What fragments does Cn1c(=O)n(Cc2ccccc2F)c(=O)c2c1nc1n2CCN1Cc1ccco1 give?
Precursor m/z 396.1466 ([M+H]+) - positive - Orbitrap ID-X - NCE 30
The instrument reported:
(53.0384, 0.02)
(81.0331, 1.00)
(109.0445, 0.36)
(175.0387, 0.02)
(206.0669, 0.05)
(245.1028, 0.03)
(287.1011, 0.45)
(300.1090, 0.32)
(314.1045, 0.16)
(315.1121, 0.64)
(318.1189, 0.02)
(328.1199, 1.00)
(396.1459, 0.68)
